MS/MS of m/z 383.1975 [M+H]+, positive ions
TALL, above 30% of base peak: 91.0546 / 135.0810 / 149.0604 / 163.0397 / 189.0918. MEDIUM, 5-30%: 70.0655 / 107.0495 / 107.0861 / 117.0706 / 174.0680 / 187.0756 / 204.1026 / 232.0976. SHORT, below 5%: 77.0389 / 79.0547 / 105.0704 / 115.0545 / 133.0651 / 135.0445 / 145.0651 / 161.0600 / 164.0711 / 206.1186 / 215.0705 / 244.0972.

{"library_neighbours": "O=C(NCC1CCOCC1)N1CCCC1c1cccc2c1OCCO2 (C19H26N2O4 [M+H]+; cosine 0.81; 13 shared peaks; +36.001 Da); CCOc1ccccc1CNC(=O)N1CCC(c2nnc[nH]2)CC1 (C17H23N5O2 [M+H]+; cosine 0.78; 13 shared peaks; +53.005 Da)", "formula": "C22H26N2O4", "smiles": "CCOc1ccccc1CNC(=O)N1CCCC1c1cccc2c1OCCO2", "name": "2-(2,3-dihydro-1,4-benzodioxin-5-yl)-N-[(2-ethoxyphenyl)methyl]pyrrolidine-1-carboxamide", "instrument": "Bruker timsTOF Pro 2", "collision_energy": "40 eV", "ccs": "185.2"}
